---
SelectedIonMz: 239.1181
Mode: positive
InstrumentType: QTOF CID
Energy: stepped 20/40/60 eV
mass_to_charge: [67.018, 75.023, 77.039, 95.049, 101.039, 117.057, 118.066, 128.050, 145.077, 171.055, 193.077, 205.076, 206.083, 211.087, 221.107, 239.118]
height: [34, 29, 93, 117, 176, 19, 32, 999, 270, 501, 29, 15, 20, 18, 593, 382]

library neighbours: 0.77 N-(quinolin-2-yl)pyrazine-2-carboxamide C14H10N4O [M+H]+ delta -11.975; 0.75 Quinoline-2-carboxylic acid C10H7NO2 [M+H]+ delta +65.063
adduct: [M+H-CH3OH]+
candidate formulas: C16H18N2O2 (+0.8 ppm), C11H19ClN6 (+3.9 ppm), C15H23ClO2 (-6.0 ppm), C10H23ClN2O4 (+8.9 ppm); 21 CHNOPSFCl formulas within 10 ppm
formula: C16H18N2O2
fragments: 221.107 C15H13N2+, 171.055 C10H7N2O+, 145.077 C9H9N2+, 128.050 C9H6N+, 95.049 C6H7O+, 77.039 C6H5+, 67.018 C4H3O+
neutral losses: H2O (water) to 221.107
smiles: COC1(CC(=O)Nc2cc3ccccc3cn2)CCC1
